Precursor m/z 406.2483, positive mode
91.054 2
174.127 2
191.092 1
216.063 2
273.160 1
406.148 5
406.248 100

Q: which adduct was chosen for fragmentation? [M+H]+
Which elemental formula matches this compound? C25H31N3O2
What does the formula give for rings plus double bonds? 12
Which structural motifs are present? amide, lactam, tertiary amine, benzene ring, piperidine
Proposed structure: O=C(NC1CCN(Cc2ccccc2)CC1)C1CC(=O)N(CCc2ccccc2)C1
Structure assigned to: N-(1-BENZYLPIPERIDIN-4-YL)-5-OXO-1-(2-PHENYLETHYL)PYRROLIDINE-3-CARBOXAMIDE
Which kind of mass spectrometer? Orbitrap ID-X
Energy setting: 20% (normalized)
